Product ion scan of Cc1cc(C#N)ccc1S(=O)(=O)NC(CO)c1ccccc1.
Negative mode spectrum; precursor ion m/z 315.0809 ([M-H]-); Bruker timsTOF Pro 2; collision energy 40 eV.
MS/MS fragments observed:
```text
116.0508: 100
132.0457: 27
180.0123: 16
```
